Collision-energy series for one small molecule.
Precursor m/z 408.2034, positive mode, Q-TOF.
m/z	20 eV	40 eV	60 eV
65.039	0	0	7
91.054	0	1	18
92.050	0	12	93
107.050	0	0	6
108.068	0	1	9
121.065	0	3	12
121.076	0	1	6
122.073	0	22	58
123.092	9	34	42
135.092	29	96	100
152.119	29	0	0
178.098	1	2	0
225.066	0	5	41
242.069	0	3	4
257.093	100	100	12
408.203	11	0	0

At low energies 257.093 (C14H13N2O3+) dominates the spectrum; 135.092 (C8H11N2+) does so at high energies.
- What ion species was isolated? [M+H]+
- Assigned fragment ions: 257.093 C14H13N2O3+, 225.066 C13H9N2O2+, 152.119 C8H14N3+, 135.092 C8H11N2+, 123.092 C7H11N2+, 122.073 C6H8N3+, 121.065 C8H9O+, 92.050 C6H6N+
- Which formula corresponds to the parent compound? C22H25N5O3
- SMILES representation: COc1cc(C)ccc1Oc1ccc(NC(=O)NCc2cccnc2N(C)C)cn1
